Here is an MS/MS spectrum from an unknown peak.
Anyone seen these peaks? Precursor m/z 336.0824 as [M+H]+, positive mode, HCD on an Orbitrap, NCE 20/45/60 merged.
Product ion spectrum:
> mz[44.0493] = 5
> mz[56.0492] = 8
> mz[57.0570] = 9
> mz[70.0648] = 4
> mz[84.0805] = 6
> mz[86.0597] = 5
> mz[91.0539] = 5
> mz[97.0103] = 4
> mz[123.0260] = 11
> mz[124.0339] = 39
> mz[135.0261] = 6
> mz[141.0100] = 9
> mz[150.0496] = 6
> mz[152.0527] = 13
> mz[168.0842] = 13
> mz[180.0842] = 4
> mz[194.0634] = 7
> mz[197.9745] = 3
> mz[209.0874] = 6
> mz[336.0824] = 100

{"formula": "C17H18ClNO2S", "rdbe": "9", "smiles": "O=C(COc1ccc(Cl)cc1)N1CCC(c2ccsc2)CC1"}
